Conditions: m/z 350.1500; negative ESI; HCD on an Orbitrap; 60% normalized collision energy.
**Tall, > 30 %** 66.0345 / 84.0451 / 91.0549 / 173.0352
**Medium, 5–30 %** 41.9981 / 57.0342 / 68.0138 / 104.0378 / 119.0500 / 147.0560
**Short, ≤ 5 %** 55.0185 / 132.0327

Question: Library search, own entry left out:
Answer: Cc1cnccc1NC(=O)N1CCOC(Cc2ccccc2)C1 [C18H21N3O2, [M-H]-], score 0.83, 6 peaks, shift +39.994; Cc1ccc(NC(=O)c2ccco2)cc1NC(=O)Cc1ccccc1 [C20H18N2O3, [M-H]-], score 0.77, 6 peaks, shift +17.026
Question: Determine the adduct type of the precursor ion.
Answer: [M-H]-
Question: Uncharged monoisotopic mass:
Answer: 351.1583
Question: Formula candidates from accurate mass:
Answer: C8H21F4N9S (-1.1 ppm), C18H23F2N3S (-2.3 ppm), C20H21N3O3 (-2.9 ppm), C11H23FN7O3P (-3.2 ppm); 26 CHNOPSFCl formulas within 5 ppm
Question: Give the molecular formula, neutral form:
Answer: C20H21N3O3
Question: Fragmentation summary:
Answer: 173.0352 C9H5N2O2-, 147.0560 C8H7N2O-, 104.0378 C6H4N2-, 91.0549 C7H7-, 84.0451 C4H6NO-, 66.0345 C4H4N-, 57.0342 C3H5O-, 41.9981 CNO-
Question: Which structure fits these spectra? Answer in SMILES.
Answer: c1ccccc1CC1CN(C(=O)Nc2ccc3oc(C)nc3c2)CCO1
